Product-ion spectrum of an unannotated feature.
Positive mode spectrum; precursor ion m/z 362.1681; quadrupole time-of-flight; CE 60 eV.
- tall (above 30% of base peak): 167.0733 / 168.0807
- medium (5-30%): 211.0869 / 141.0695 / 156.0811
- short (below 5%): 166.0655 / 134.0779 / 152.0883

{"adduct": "[M+H]+", "formula": "C19H21F2N3O2", "name": "2-(difluoromethyl)-2-methyl-N-{[3-(pyridin-2-yl)phenyl]methyl}morpholine-4-carboxamide", "smiles": "CC1(C(F)F)CN(C(=O)NCc2cccc(-c3ccccn3)c2)CCO1"}
